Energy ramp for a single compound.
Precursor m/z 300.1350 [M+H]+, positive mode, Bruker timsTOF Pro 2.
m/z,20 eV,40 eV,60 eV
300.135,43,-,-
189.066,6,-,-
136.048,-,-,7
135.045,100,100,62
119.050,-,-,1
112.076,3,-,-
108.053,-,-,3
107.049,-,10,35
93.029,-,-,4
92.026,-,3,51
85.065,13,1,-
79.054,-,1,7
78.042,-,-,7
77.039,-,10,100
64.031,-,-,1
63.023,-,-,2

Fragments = 107.049 C7H7O+; 92.026 C4H2N3+; 85.065 C5H9O+; 77.039 C6H5+
Formula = C16H17N3O3
Smiles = C(#N)c1nc(-c2ccc(OC)cc2)oc1NCC1CCCO1
